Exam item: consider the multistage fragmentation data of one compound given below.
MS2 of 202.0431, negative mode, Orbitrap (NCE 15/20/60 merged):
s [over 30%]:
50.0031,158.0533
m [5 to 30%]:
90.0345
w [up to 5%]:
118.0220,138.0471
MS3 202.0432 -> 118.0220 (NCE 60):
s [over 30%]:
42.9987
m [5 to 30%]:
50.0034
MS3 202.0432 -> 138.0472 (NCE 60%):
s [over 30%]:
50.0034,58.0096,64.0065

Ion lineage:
C7H6F2N3O2- -(C4H4O2)-> C3H2F2N3-
C7H6F2N3O2- -(CHFO2)-> C6H5FN3-
Adduct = [M-H]-
Formula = C7H7F2N3O2
Smiles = O=C(O)c1nnn(C2CC2)c1C(F)F
